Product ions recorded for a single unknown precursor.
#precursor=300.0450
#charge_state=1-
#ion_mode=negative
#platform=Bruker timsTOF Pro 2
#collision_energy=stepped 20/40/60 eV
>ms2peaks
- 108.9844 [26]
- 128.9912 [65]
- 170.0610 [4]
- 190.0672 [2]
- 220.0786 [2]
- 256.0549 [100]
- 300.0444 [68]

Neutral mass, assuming [M-H]-: 300.0450 + 1.0073 = 301.0523 Da.
Tolerance 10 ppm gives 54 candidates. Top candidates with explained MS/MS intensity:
C9H14F2NO6P -1.3 ppm, 100%
C13H13ClFNO4 +1.9 ppm, 100%
C12H13FNO5P +2.5 ppm, 100%
C11H12FN3O4S -3.3 ppm, 99%
C7H14ClFN5O3P +5.3 ppm, 100%
Explained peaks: C13H13ClFNO4 ties C9H14F2NO6P. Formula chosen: C13H13ClFNO4 (+1.9 ppm, RDBE 7).
Sub-formulas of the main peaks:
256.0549 C12H12ClFNO2-, loss of carbon dioxide (CO2)
128.9912 C6H3ClF-, loss of C7H9NO4
108.9844 C6H2Cl-, loss of C7H10FNO4
Matched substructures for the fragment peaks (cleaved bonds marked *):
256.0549 *C1(NC(=O)c2ccc(Cl)c(F)c2)CCOCC1
128.9912 *c1ccc(Cl)c(F)c1
108.9844 *c1ccc(Cl)c(*)c1
The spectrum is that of 4-(4-chloro-3-fluorobenzamido)oxane-4-carboxylic acid, C13H13ClFNO4, SMILES O=C(NC1(C(=O)O)CCOCC1)c1ccc(Cl)c(F)c1.
